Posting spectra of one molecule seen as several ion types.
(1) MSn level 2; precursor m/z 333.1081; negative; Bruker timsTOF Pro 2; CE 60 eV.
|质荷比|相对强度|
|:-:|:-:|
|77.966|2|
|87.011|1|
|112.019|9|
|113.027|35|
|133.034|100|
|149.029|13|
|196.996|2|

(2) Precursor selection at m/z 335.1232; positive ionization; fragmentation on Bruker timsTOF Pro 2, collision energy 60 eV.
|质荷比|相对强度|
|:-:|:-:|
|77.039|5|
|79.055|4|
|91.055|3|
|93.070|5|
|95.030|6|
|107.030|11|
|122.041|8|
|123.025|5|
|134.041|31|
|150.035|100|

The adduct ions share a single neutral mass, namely 334.1154 from 333.1081 as [M-H]-, 334.1159 from 335.1232 as [M+H]+.
{"formula": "C17H19FN2O2S", "fragments": "from the [M-H]- precursor, 113.027 C8H3N-, 112.019 C8H2N-", "smiles": "c1ccc2[nH]cc(S(=O)(=O)N3CC4(CCC4)C3C3CC3)c2c1F"}
